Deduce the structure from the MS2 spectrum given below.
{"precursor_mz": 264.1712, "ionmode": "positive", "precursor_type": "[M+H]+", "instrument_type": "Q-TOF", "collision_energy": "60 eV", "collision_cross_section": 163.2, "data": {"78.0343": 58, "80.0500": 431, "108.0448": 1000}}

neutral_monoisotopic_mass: 263.1634. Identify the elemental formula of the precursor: C14H22N3O2+. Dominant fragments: 108.0448 C6H6NO+, 80.0500 C5H6N+, 78.0343 C5H4N+. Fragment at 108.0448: C6H6NO+. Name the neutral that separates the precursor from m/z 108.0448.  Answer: C8H16N2O. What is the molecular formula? C14H21N3O2. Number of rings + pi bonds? 6. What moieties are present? amide, tertiary amine, piperazine. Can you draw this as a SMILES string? Cn1cccc1C(=O)N1CCN(C2CCOC2)CC1. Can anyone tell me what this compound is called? 1-(1-methyl-1H-pyrrole-2-carbonyl)-4-(oxolan-3-yl)piperazine.
